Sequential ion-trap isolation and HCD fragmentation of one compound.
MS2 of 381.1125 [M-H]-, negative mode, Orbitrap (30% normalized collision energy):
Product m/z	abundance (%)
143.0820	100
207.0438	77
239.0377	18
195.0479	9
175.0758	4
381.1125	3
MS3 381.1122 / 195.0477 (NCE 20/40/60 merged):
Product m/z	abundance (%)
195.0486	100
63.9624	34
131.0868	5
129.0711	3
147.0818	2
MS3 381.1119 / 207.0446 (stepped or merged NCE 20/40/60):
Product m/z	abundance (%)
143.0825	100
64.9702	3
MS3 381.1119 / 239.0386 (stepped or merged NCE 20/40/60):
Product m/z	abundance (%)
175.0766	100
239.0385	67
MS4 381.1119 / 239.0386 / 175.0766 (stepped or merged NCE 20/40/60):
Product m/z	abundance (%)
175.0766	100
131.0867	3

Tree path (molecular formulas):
C17H21N2O6S-, minus C7H10N2O4 gives C10H11O2S-
C17H21N2O6S-, minus C11H10O2 gives C6H11N2O4S-
C17H21N2O6S-, minus C6H10N2O2 gives C11H11O4S-, minus O2S gives C11H11O2-
FORMULA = C17H22N2O6S
SMILES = COCCN1CN(S(=O)(=O)c2cc(C(=O)O)cc3c2CCCC3)CC1=O
